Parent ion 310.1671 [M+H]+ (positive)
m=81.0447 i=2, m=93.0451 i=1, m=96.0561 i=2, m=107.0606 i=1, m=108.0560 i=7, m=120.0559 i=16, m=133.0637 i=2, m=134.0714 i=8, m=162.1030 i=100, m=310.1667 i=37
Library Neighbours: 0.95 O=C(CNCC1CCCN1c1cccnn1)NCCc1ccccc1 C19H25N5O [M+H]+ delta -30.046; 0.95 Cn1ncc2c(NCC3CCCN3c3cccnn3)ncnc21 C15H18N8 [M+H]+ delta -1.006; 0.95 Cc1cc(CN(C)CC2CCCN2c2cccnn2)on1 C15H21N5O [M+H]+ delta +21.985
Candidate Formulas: C17H19N5O (+2.8 ppm), C16H24ClN3O (-3.1 ppm), C13H27NO5S (-3.8 ppm), C17H27NS2 (+4.3 ppm), C13H25ClFN3O2 (-6.8 ppm); 21 CHNOPSFCl formulas within 10 ppm
Formula: C17H19N5O
Fragments: 162.1030 C9H12N3+, 134.0714 C7H8N3+, 120.0559 C6H6N3+, 108.0560 C5H6N3+
Rdbe: 11
Smiles: CN(CC1CCCN1c1cccnn1)c1nc2ccccc2o1
Instrument: Bruker timsTOF Pro 2
Collision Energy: stepped 20/40/60 eV
Ccs: 168.0
